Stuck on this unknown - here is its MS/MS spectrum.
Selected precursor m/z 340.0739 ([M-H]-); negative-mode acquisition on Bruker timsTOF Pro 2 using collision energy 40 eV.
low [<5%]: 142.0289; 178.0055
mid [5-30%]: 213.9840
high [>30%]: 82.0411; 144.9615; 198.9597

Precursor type [M-H]-; M(neutral) = 340.0739 + 1.0073 = 341.0812 Da.
Even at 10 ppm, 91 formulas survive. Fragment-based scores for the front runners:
C10H20N3O6PS +0.4 ppm, 100%
C14H17Cl2N5O +0.5 ppm, 100%
C13H17ClN5O2P +1.0 ppm, 100%
Fragment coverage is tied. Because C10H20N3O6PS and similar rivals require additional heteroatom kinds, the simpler C14H17Cl2N5O is chosen (+0.5 ppm; RDBE 8).
Top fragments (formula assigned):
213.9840 C9H6Cl2NO-, loss of C5H10N4
178.0055 C9H5ClNO-, loss of C5H11ClN4
144.9615 C6H3Cl2-, loss of C8H13N5O
82.0411 C3H4N3-, loss of C11H12Cl2N2O
Explained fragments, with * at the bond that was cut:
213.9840 *C(=O)NC(C)c1ccc(Cl)c(Cl)c1
144.9615 *c1ccc(Cl)c(Cl)c1
82.0411 *c1ncnn1C
Hence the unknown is CC(NC(=O)N(C)Cc1ncnn1C)c1ccc(Cl)c(Cl)c1, corresponding to C14H17Cl2N5O.
Mirror-image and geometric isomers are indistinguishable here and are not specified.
